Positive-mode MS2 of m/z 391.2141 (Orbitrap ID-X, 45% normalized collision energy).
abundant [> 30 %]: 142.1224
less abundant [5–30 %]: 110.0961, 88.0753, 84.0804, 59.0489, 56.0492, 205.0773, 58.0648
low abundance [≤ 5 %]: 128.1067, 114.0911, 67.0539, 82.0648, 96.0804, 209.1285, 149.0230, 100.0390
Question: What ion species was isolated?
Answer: [M+H]+
Question: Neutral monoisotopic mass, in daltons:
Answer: 390.2067
Question: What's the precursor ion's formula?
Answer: C20H28FN4O3+
Question: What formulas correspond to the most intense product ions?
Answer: 205.0773 C11H10FN2O+, 142.1224 C8H16NO+, 110.0961 C7H12N+, 88.0753 C4H10NO+, 84.0804 C5H10N+, 59.0489 C3H7O+, 58.0648 C3H8N+, 56.0492 C3H6N+
Question: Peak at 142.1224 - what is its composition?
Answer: C8H16NO+
Question: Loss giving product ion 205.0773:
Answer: C9H18N2O2
Question: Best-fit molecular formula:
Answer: C20H27FN4O3
Question: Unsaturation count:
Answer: 9
Question: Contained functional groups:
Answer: amide, methoxy, tertiary amine, benzene ring, pyrrolidine, aryl fluoride
Question: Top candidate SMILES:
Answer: COCCN1CCCC1CNC(=O)CCc1nc(-c2ccc(C)c(F)c2)no1
